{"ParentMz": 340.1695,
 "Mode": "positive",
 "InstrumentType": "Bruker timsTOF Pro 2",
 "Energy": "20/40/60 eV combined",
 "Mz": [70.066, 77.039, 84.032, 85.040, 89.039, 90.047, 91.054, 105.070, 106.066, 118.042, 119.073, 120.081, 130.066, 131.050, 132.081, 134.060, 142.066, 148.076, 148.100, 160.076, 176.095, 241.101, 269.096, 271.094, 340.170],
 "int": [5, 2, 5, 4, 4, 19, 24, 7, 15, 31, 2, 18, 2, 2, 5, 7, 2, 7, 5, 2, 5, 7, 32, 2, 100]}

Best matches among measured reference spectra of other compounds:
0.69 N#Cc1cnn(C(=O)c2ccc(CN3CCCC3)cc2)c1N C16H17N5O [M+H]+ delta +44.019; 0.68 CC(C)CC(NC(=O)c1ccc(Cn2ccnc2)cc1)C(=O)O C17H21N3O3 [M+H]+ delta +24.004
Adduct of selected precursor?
[M+H]+
Neutral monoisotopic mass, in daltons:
339.1617
Which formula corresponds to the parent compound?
C16H25N3O3S
Precursor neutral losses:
C4H9N (pyrrolidine) to 269.096
Name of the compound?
N-(2-ethanesulfonamidoethyl)-4-[(pyrrolidin-1-yl)methyl]benzamide
Structure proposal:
CCS(=O)(=O)NCCNC(=O)c1ccc(CN2CCCC2)cc1
